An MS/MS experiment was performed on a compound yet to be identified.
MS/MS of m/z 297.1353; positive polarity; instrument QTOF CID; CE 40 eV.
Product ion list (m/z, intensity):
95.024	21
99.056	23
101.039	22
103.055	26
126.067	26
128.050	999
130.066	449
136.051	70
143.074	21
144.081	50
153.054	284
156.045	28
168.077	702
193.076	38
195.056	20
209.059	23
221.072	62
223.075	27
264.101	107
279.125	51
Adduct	[M+H]+
Formula	C16H16N4O2
Smiles	COc1c(NC(=O)c2nccc3ccccc23)c(C)nn1C
